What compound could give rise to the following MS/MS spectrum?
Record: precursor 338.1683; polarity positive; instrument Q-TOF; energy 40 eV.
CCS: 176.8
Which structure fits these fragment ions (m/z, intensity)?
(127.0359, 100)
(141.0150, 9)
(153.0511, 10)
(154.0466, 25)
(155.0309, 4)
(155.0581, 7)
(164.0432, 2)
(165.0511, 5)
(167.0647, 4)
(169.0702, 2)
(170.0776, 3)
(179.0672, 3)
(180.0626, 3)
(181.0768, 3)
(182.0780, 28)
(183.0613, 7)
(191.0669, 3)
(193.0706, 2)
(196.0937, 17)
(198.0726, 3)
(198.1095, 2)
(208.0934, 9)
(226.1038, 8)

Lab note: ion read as [M+H]+, so M = 338.1683 - 1.0073 = 337.1610 Da.
36 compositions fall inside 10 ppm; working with C17H21F2N3O2 (+2.5 ppm; RDBE 8).
Breaking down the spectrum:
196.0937 C11H12F2N+, loss of C6H10N2O2
182.0780 C10H10F2N+, loss of C7H12N2O2
154.0466 C8H6F2N+, loss of C9H16N2O2
153.0511 C9H7F2+, loss of C8H15N3O2
127.0359 C7H5F2+, loss of C10H17N3O2
These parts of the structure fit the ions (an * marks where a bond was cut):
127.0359 *C(*)c1ccc(F)c(F)c1
Taken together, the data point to C1(c2ccc(F)c(F)c2)OCCC1NC(C)C(=O)N(C)CCC#N (C17H21F2N3O2).
